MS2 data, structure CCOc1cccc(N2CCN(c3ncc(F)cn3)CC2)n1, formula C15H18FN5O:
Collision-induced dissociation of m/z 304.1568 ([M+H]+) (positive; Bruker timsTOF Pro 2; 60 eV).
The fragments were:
strong (>30%): 94.029 97.020 98.040 113.051 114.047 137.071 140.063
medium (5-30%): 66.034 78.034 86.040 87.035 92.050 93.045 99.035 119.061 123.056 135.056 138.047 152.062 166.078
Ion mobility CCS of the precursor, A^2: 172.2
